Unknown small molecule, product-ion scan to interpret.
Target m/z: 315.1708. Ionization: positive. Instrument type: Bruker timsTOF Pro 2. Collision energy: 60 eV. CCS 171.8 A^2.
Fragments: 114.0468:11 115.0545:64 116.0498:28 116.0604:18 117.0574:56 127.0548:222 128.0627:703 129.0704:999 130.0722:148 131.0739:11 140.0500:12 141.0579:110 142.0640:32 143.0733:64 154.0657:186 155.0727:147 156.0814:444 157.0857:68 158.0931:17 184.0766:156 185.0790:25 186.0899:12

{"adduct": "[M+H]+", "neutral_mass": "314.1630", "formula": "C18H22N2O3", "rdbe": "9", "groups": "amide, methoxy, benzene ring, pyridine, morpholine", "smiles": "Cc1c(C(=O)N2CCOC(COC)C2)c(C)nc2ccccc12"}
